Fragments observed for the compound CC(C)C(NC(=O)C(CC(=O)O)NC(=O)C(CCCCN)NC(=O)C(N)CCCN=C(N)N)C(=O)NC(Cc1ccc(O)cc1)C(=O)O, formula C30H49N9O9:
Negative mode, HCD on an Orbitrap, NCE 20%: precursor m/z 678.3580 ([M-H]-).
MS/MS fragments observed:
678.3555  1.00 [C30H48N9O9-]
660.3442  0.28
377.1335  0.16
359.1241  0.43 [C18H19N2O6-]
300.2128  0.13
